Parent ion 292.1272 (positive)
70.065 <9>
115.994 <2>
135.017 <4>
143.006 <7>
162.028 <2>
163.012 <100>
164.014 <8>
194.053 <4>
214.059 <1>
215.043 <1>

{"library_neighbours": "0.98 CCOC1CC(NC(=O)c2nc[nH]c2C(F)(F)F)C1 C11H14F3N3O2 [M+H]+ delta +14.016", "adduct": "[M+H]+", "formula": "C12H16F3N3O2", "fragments": "163.012 C5H2F3N2O+; 143.006 C5HF2N2O+; 70.065 C4H8N+", "groups": "amide, imidazole, trifluoromethyl", "smiles": "CC(C)OC1CC(NC(=O)c2nc[nH]c2C(F)(F)F)C1", "instrument": "Bruker timsTOF Pro 2", "collision_energy": "40 eV", "ccs": "157.8"}
